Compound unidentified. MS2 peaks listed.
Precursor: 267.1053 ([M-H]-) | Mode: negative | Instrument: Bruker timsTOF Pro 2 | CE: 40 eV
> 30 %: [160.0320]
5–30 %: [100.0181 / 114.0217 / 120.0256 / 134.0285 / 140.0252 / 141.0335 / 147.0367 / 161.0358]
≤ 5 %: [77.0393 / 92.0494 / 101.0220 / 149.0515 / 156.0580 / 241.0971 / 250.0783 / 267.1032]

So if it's [M-H]-, the molecule itself is 267.1053 + 1.0073 = 268.1126 Da.
The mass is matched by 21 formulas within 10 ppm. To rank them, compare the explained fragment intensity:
C15H13FN4 +0.6 ppm, 95%
C12H14F2N4O -3.7 ppm, 89%
C8H21N4O2PS +1.1 ppm, 86%
C7H17FN6O2S +3.0 ppm, 79%
C17H16O3 +9.8 ppm, 59%
We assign C15H13FN4, which fits the MS/MS peaks best (+0.6 ppm; RDBE = 11).
What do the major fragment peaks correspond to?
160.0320 C8H3FN3-, loss of C7H9N
149.0515 C8H6FN2-, loss of C7H6N2
147.0367 C8H4FN2-, loss of C7H8N2
141.0335 C8H3N3-, loss of C7H9FN
140.0252 C8H2N3-, loss of C7H10FN
92.0494 C6H6N-, loss of C9H6FN3
Fragment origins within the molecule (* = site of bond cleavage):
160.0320 *Nc1ncnc2c(F)cccc12
149.0515 *c1ncnc2c(F)cccc12
147.0367 *c1ncnc2c(F)cccc12
141.0335 *Nc1ncnc2c(*)cccc12
The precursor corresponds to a C15H13FN4 species with structure Cc1cncc(CNc2ncnc3c(F)cccc23)c1.
